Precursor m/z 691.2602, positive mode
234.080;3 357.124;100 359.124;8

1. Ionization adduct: [2M+Na]+
2. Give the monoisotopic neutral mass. 334.1351
3. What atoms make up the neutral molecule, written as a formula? C17H22N2O3S
4. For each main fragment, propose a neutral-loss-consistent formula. 357.124 C17H22N2NaO3S+
5. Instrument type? Bruker timsTOF Pro 2
6. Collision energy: stepped 20/40/60 eV
7. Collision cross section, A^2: 272.9
